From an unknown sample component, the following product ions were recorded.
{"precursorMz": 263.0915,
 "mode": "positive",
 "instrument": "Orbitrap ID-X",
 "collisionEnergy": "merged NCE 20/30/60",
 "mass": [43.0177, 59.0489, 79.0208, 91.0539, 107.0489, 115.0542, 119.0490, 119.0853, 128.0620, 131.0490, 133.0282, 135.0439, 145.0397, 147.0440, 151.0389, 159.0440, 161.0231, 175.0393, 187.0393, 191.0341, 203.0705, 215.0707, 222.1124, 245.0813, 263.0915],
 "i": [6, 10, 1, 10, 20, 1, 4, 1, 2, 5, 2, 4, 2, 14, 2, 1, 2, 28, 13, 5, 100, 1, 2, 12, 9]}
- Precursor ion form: [M+H]+
- Which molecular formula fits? C14H14O5
- Exam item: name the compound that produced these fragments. Khellactone
- Proposed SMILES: CC1(C)Oc2ccc3ccc(=O)oc3c2C(O)C1O
- Reported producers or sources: Peucedanum japonicum, Ammi visnaga, Seseli osseum and 3 more
